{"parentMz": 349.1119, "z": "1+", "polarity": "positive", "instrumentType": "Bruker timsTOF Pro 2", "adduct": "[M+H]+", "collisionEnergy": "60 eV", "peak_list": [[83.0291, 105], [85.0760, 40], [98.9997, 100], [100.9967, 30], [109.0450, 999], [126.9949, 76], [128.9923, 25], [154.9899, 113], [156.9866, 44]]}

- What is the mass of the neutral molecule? 348.1041
- Determine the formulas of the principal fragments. 154.9899 C7H4ClO2+; 126.9949 C6H4ClO+; 109.0450 C7H6F+; 98.9997 C5H4Cl+; 85.0760 C4H9N2+
- Composition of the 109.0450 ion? C7H6F+
- How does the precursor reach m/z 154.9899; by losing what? C11H15FN2
- What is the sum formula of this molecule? C18H18ClFN2O2
- Anyone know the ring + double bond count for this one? 10
- Substructure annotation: amide; phenol; tertiary amine; benzene ring; piperazine; aryl fluoride; aryl chloride
- Structure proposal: O=C(c1cc(Cl)ccc1O)N1CCN(Cc2ccccc2F)CC1
- Name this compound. 4-chloro-2-{4-[(2-fluorophenyl)methyl]piperazine-1-carbonyl}phenol
